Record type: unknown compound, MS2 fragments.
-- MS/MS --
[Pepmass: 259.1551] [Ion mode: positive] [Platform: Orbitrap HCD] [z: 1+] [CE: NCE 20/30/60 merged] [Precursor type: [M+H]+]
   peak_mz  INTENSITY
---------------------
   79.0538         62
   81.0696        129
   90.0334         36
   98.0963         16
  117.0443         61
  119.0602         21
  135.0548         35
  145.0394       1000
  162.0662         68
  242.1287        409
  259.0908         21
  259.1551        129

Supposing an [M+H]+ ion, M works out to 259.1551 - 1.0073 = 258.1478 Da.
Only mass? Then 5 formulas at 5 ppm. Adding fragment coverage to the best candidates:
C14H26S2 +0.9 ppm, 10%
C14H18N4O -0.9 ppm, 100%
C6H20ClFN8 -2.0 ppm, 77%
Highest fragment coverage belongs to C14H18N4O, which deviates by -0.9 ppm and has RDBE 8.
What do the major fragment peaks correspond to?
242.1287 C14H16N3O+, loss of ammonia (H3N)
162.0662 C8H8N3O+, loss of C6H11N
145.0394 C8H5N2O+, loss of C6H14N2
117.0443 C7H5N2+, loss of C7H14N2O
81.0696 C6H9+, loss of C8H10N4O
79.0538 C6H7+, loss of C8H12N4O
Substructures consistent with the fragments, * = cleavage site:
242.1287 *C1CCC(NC(=O)c2cnn3ccccc23)CC1
162.0662 *NC(=O)c1cnn2ccccc12
145.0394 *C(=O)c1cnn2ccccc12
117.0443 *c1cnn2ccccc12
ID: c12ccccn1ncc2C(=O)NC1CCC(N)CC1  FORMULA: C14H18N4O
